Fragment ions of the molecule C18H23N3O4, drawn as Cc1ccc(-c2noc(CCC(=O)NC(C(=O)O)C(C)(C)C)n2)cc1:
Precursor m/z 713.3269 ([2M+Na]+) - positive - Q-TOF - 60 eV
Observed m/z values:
msms:
- [255.0748, 100.0]
- [368.1591, 83.3, "C18H23N3NaO4+"]
- [123.0061, 14.0, "C4H4NaO3+"]
- [108.0795, 13.0, "C5H11NNa+"]
- [155.0585, 5.8, "C8H8N2Na+"]
CCS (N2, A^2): 256.5
